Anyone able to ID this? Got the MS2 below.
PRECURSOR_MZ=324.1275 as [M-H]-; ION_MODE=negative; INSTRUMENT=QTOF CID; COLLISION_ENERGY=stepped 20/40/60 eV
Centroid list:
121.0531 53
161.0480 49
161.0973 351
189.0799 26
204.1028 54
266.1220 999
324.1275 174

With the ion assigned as [M-H]-, the free molecule has mass 324.1275 + 1.0073 = 325.1348.
Considering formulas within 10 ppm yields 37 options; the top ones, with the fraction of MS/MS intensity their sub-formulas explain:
C16H23NO4S 0.0 ppm, 100%
C14H17F2N5O2 -0.8 ppm, 100%
C9H20FN7O3S +4.7 ppm, 100%
No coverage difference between C16H23NO4S and C14H17F2N5O2 was observed; formula = C16H23NO4S (0.0 ppm, RDBE 6).
Fragment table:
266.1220 C14H20NO2S-, loss of C2H2O2
204.1028 C12H14NO2-, loss of C4H8O2S
161.0480 C9H7NO2-, loss of C7H15O2S
121.0531 C7H7NO-, loss of C9H15O3S
Fragment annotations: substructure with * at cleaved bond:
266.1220 *Oc1ccc(NC(=O)C(SCC)C(C)C)c(C)c1
204.1028 *Oc1ccc(NC(=O)C(*)C(C)C)c(C)c1
121.0531 *Nc1ccc(O*)cc1C
Output: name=2-{4-[2-(ethylsulfanyl)-3-methylbutanamido]-3-methylphenoxy}acetic acid; formula=C16H23NO4S; smiles=CCSC(C(=O)Nc1ccc(OCC(=O)O)cc1C)C(C)C
